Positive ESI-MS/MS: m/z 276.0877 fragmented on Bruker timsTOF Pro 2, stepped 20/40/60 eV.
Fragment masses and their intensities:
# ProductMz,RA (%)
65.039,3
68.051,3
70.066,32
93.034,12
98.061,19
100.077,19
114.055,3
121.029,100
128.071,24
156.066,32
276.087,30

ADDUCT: [M+H-NH3]+
FORMULA: C14H16N2O5
SMILES: NC(=O)c1ccc(OCC(=O)N2CCCC2C(=O)O)cc1
